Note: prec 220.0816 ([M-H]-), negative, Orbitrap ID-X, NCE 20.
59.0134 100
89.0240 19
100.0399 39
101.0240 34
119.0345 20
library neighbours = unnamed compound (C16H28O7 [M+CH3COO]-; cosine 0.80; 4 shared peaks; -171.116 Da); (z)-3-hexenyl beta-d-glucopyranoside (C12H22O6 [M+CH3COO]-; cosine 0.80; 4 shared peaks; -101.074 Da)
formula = C8H15NO6
fragments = 119.0345 C4H7O4-; 101.0240 C4H5O3-; 100.0399 C4H6NO2-; 89.0240 C3H5O3-; 59.0134 C2H3O2-
diagnostic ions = 59.0134 = acetate or sugar cross-ring ion
rdbe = 2
class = Organooxygen compounds / Carbohydrates and carbohydrate conjugates
groups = amide, alcohol
smiles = CC(=O)NC1C(O)OC(CO)C(O)C1O
reported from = Homo sapiens, Escherichia coli, Caenorhabditis elegans
